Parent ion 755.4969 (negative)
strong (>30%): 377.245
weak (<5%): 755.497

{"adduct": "[2M-H]-", "formula": "C21H34N2O4", "instrument": "Bruker timsTOF Pro 2", "collision_energy": "20 eV", "ccs": "279.8"}
